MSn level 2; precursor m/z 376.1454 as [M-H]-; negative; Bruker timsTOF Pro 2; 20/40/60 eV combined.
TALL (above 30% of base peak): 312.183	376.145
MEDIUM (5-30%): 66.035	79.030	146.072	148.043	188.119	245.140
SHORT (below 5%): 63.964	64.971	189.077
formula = C17H23N5O3S
groups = amide, sulfonamide, pyrazole
smiles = Cn1ncc(C(=O)N2CC(S(=O)(=O)NC3CCCC3)C2)c1-n1cccc1
